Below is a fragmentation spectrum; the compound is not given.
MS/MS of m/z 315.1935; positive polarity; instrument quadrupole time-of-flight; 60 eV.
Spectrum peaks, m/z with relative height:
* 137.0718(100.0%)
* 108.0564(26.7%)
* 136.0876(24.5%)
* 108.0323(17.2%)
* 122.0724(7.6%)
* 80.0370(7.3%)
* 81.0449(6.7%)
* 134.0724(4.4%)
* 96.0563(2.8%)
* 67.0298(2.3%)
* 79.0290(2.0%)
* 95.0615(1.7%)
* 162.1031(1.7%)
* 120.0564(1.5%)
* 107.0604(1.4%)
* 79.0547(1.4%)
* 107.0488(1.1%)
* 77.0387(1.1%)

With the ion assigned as [M+H]+, the free molecule has mass 315.1935 - 1.0073 = 314.1862.
Of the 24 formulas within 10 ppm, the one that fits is C16H22N6O (+2.3 ppm, RDBE 9).
Assigned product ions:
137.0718 C7H9N2O+, loss of C9H14N4
136.0876 C7H10N3+, loss of C9H13N3O
122.0724 C6H8N3+, loss of C10H15N3O
108.0564 C5H6N3+, loss of C11H17N3O
80.0370 C4H4N2+, loss of C12H19N4O
Candidate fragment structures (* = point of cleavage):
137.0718 *C(=O)c1cc(CCC)n[nH]1
80.0370 *c1cccnn1
The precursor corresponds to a C16H22N6O species with structure n1ncccc1N1CCCN(C(=O)c2cc(CCC)n[nH]2)CC1.
